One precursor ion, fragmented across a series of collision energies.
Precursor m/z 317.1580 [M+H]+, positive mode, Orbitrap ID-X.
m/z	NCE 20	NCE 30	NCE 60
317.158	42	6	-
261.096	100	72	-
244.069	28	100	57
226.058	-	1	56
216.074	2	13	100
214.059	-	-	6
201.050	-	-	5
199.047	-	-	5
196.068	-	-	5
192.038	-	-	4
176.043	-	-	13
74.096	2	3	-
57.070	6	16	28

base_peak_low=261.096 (C10H12F3N4O+); base_peak_high=216.074 (C9H9F3N3+)
Key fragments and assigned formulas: 261.096 C10H12F3N4O+; 244.069 C10H9F3N3O+; 226.058 C10H7F3N3+; 216.074 C9H9F3N3+; 176.043 C6H5F3N3+; 57.070 C4H9+. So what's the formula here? C14H19F3N4O. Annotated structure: CC(C)(C)NC(=O)C1CCN(c2nccc(C(F)(F)F)n2)C1.
